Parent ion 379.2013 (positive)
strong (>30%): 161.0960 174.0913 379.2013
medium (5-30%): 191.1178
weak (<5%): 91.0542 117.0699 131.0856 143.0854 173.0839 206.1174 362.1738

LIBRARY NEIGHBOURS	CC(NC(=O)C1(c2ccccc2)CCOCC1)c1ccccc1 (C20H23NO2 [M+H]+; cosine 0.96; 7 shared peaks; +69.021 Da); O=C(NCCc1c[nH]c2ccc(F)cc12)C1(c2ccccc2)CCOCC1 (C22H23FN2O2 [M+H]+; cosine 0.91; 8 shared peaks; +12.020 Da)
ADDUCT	[M+H]+
FORMULA	C23H26N2O3
PRECURSOR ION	C23H27N2O3+
FRAGMENTS	206.1174 C12H16NO2+; 191.1178 C11H15N2O+; 174.0913 C11H12NO+; 161.0960 C11H13O+; 143.0854 C11H11+
RDBE	12
CLASS	Indoles
GROUPS	amide, methoxy, benzene ring, indole
SMILES	COc1ccc2[nH]cc(CCNC(=O)C3(c4ccccc4)CCOCC3)c2c1
INSTRUMENT	Orbitrap ID-X
COLLISION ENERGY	NCE 20%
